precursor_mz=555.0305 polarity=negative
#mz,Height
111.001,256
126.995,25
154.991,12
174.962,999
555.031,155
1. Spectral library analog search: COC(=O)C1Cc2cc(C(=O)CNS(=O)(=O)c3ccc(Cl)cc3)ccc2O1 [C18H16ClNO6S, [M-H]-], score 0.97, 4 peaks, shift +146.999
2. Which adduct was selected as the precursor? [M+Cl]-
3. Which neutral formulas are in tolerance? C20H21ClO14 (-1.7 ppm), C17H20F4N2O8S2 (+2.7 ppm), C20H17ClF4N4O4S (+3.0 ppm); 336 CHNOPSFCl formulas within 5 ppm
4. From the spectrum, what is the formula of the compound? C20H17ClF4N4O4S
5. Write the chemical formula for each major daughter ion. 174.962 C6H4ClO2S-; 111.001 C6H4Cl-
6. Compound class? Azoles / Oxadiazoles
7. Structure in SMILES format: NC(=O)C(CCC(F)(F)F)N(Cc1ccc(-c2ncon2)cc1F)S(=O)(=O)c1ccc(Cl)cc1
8. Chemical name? Avagacestat
9. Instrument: Orbitrap ID-X
10. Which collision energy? NCE 15/20/60 merged
